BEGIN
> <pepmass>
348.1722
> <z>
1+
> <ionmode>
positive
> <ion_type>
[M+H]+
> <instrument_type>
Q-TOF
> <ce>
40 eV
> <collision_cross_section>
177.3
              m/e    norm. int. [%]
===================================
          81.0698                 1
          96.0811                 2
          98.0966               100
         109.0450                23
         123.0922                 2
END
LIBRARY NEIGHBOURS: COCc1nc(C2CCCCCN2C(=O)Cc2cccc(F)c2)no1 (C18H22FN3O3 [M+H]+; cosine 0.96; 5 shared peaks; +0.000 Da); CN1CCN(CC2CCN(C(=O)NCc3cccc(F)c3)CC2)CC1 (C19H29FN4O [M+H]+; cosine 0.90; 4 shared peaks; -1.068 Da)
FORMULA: C18H22FN3O3
FRAGMENTS: 109.0450 C7H6F+; 98.0966 C6H12N+
SMILES: COCc1nc(C2CCCCCN2C(=O)Cc2ccccc2F)no1
